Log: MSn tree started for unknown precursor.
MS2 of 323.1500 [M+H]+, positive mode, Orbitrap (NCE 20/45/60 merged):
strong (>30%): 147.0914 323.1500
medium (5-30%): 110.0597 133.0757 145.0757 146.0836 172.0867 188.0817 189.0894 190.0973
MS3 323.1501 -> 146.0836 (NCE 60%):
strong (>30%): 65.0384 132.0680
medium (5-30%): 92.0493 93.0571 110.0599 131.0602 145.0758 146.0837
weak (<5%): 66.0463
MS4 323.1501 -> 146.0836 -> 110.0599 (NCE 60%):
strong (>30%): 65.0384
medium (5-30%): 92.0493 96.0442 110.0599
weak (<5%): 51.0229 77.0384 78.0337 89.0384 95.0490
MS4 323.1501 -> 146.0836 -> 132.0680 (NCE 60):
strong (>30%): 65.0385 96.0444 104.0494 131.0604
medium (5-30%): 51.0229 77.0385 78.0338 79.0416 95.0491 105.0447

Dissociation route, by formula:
C18H19N4O2+ -(C9H9N2O2)-> C9H10N2+ -(CH2)-> C8H8N2+
{"formula": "C18H18N4O2", "smiles": "COc1ccccc1C=NNC(=O)c1c(C)nc2ccc(C)cn12"}
